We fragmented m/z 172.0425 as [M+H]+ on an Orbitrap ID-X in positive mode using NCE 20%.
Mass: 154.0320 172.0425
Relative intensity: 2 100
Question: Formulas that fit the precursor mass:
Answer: C7H9NO2S (-1.0 ppm), C5H3F2N5 (-2.5 ppm)
Question: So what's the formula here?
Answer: C7H9NO2S
Question: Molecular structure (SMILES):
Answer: CC(C)c1csc(C(=O)O)n1
Question: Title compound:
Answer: 4-ISOPROPYLTHIAZOLE-2-CARBOXYLIC ACID
